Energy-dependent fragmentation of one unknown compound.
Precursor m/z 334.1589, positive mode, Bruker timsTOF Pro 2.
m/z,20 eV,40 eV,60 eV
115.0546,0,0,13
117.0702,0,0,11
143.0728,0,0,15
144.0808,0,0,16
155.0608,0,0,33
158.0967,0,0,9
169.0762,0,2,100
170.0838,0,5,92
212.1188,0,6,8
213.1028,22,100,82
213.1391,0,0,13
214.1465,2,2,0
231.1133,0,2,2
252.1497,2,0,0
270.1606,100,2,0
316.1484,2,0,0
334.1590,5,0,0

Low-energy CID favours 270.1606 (C16H20N3O+), whereas high-energy CID favours 169.0762 (C11H9N2+).
By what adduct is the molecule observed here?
[M+H]+
Label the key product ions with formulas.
270.1606 C16H20N3O+, 213.1028 C13H13N2O+, 170.0838 C11H10N2+, 169.0762 C11H9N2+
Chemical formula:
C17H23N3O2S
Title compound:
1-(3,5-dimethylphenyl)-N-(2-methanesulfinylpropyl)-5-methyl-1H-pyrazole-3-carboxamide
Structure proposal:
Cc1cc(C)cc(-n2nc(C(=O)NCC(C)S(C)=O)cc2C)c1
